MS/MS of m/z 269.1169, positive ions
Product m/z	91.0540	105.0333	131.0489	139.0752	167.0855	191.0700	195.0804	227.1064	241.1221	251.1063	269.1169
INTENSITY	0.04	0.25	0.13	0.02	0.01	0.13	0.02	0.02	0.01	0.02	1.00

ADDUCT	[M+H]+
FORMULA	C17H16O3
NAME	3,4-Dimethoxychalcone
SMILES	COc1ccc(C=CC(=O)c2ccccc2)cc1OC
INSTRUMENT	Orbitrap ID-X
COLLISION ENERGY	20% (normalized)
